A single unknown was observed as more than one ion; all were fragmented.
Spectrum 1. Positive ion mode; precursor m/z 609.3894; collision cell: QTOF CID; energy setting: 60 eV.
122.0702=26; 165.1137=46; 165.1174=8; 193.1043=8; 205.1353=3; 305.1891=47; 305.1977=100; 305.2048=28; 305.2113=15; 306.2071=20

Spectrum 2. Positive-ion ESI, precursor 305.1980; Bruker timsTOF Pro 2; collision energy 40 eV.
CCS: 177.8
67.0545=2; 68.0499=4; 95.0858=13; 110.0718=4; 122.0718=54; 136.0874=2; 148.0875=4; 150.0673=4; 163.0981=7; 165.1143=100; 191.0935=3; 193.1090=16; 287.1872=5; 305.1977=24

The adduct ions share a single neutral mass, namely 304.1911 from 609.3894 as [2M+H]+, 304.1907 from 305.1980 as [M+H]+.
{"formula": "C16H24N4O2", "fragments": "from the [M+H]+ precursor, 193.1090 C9H13N4O+; 165.1143 C8H13N4+; 163.0981 C8H11N4+; 122.0718 C6H8N3+; 95.0858 C7H11+", "smiles": "C1CCCCC1C(O)C(=O)N1CCn2c(nnc2C2CC2)C1"}
